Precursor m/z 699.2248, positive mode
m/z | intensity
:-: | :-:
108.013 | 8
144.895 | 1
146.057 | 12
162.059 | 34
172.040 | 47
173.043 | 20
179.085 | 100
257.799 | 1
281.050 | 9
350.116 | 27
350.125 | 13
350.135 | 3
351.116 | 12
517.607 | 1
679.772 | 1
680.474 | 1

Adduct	[2M+H]+
Formula	C16H19N3O4S
Fragments	172.040 C10H6NO2+; 162.059 C6H12NO2S+; 108.013 C2H6NO2S+
Groups	amide, sulfonamide, benzene ring, pyridine, pyrrolidine
Smiles	CS(=O)(=O)N1CCCC1CNC(=O)c1c[nH]c2ccccc2c1=O
Instrument	Bruker timsTOF Pro 2
Collision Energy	60 eV
Ccs	249.3
